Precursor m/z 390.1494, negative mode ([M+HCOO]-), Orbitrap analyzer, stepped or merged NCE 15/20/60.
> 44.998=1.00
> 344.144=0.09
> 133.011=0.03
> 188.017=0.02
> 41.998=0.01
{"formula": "C18H23N3O2S", "fragments": "344.144 C18H22N3O2S-", "smiles": "CC(=O)N(C)C1CCN(C(=O)NCc2csc3ccccc23)CC1"}
